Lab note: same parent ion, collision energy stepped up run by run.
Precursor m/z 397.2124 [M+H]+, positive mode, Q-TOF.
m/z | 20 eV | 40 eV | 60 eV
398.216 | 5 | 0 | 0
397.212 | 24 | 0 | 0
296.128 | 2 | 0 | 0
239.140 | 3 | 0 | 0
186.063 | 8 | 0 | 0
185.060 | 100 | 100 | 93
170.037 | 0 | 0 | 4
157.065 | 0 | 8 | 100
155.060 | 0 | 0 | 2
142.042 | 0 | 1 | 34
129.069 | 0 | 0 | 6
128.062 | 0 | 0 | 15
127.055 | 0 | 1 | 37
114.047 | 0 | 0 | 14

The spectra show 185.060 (C12H9O2+) as the strongest signal at low energy, with 157.065 (C11H9O+) taking its place at high energy.
Give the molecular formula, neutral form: C23H28N2O4. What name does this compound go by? 4-[1-(4-methoxynaphthalene-1-carbonyl)piperidine-3-carbonyl]-2-methylmorpholine. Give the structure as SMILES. C1C(C(=O)N2CCOC(C)C2)CCCN1C(=O)c1ccc(OC)c2ccccc12.
